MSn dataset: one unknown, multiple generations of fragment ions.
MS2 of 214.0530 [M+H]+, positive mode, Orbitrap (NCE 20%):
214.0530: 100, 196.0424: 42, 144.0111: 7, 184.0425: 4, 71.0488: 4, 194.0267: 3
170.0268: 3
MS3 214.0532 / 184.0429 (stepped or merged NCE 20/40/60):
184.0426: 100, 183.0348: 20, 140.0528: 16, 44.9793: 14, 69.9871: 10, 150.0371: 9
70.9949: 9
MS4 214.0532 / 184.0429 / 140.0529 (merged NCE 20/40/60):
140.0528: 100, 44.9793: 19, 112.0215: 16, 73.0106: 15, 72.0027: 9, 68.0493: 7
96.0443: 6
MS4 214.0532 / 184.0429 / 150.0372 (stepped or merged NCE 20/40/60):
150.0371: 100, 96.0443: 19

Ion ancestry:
C9H12NO3S+, minus CH2O gives C8H10NO2S+, minus CO2 gives C7H10NS+
C9H12NO3S+, minus CH2O gives C8H10NO2S+, minus H2O2 gives C8H8NS+
formula: C9H11NO3S
smiles: Cc1nc(C2CCCO2)sc1C(=O)O
name: 4-methyl-2-(oxolan-2-yl)-1,3-thiazole-5-carboxylic acid
